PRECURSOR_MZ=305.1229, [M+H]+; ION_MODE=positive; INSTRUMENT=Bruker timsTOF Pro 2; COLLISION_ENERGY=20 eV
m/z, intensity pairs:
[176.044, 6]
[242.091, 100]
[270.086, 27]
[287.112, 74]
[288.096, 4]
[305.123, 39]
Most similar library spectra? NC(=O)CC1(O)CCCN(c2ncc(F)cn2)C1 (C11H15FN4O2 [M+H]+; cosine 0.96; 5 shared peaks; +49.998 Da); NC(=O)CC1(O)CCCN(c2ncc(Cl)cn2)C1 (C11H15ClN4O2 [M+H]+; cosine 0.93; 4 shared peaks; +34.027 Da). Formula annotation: C12H15F3N4O2. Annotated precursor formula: C12H16F3N4O2+. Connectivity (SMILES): FC(F)(F)c1ccnc(N2CCCC(O)(CC(N)=O)C2)n1.
